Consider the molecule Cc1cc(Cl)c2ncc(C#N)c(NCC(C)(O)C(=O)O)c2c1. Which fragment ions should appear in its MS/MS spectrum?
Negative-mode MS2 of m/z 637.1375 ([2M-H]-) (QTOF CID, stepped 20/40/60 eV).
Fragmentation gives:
216.034:253 216.044:41 318.065:999
CCS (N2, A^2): 230.1
